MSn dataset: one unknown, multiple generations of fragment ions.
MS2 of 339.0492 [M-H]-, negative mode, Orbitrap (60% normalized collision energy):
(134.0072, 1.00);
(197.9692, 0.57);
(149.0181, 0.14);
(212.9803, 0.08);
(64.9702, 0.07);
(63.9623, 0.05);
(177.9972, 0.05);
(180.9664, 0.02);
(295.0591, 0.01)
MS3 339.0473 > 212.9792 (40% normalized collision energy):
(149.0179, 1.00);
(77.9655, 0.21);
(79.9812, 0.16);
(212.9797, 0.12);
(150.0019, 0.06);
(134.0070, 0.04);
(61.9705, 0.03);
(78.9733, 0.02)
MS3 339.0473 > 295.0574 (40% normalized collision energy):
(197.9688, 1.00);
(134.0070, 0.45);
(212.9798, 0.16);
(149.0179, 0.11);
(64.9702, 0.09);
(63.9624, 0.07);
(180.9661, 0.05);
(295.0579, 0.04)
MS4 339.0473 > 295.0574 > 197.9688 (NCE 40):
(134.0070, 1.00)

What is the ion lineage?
C14H15N2O4S2- -(C7H10O2)-> C7H5N2O2S2-
C14H15N2O4S2- -(CO2)-> C13H15N2O2S2- -(C6H11N)-> C7H4NO2S2-
Question: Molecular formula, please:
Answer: C14H16N2O4S2
Question: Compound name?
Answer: 2-ethyl-1-{thieno[3,2-b]pyridine-6-sulfonyl}pyrrolidine-3-carboxylic acid
Question: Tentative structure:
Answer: c1nc2ccsc2cc1S(=O)(=O)N1CCC(C(=O)O)C1CC
